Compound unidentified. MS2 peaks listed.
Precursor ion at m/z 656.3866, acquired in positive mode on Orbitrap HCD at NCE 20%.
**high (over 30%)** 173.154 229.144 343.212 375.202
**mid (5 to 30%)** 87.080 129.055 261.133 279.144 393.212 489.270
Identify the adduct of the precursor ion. [M+NH4]+. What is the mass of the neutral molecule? 638.3514. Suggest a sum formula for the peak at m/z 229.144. C12H21O4+. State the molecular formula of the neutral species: C30H54O14. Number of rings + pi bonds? 4. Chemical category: Organic acids and derivatives > Peptidomimetics > Depsipeptides. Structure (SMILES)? CCC(C)C(O)C(=O)OC(C(=O)OC(C(=O)OC(C(=O)OCC(O)C(O)C(O)C(O)CO)C(C)CC)C(C)CC)C(C)CC.
